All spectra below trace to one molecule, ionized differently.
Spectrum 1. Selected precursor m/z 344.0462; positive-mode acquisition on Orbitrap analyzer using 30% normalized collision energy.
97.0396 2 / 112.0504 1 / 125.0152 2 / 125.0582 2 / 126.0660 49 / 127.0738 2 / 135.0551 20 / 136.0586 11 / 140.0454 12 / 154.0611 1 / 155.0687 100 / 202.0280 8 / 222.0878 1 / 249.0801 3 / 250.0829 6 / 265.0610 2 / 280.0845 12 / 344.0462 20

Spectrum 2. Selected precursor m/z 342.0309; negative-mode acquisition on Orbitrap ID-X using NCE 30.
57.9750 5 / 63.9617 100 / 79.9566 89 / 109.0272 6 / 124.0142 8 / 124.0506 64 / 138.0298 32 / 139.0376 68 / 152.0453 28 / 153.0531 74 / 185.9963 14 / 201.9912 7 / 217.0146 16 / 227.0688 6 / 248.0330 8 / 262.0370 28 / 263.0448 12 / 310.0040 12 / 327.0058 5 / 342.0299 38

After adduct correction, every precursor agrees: 343.0389 from 344.0462 as [M+H]+; 343.0382 from 342.0309 as [M-H]-.
Based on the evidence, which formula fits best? C13H14ClN3O4S
Which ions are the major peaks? from the [M-H]- precursor, 153.0531 C6H7N3O2-; 139.0376 C5H5N3O2-; 124.0506 C5H6N3O-; 79.9566 O3S-; 63.9617 O2S-
Elucidated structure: c1nc(OC)nc(OC)c1NS(=O)(=O)Cc1cccc(Cl)c1
Any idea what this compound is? 1-(3-chlorophenyl)-N-(2,4-dimethoxypyrimidin-5-yl)methanesulfonamide
